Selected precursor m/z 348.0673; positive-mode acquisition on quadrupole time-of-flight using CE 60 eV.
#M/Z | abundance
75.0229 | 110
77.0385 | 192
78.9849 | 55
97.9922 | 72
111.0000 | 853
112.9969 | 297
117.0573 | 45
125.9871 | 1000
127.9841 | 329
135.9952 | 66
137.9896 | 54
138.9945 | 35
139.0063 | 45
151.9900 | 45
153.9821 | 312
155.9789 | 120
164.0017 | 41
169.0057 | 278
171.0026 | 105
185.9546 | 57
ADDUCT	[M+H]+
FORMULA	C14H18ClNO5S
PRECURSOR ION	C14H19ClNO5S+
DIAGNOSTIC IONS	77.0385 = phenyl
SMILES	COC(=O)c1cc(Cl)ccc1S(=O)(=O)N1CCOCC1(C)C
NAME	methyl 5-chloro-2-[(3,3-dimethylmorpholin-4-yl)sulfonyl]benzoate
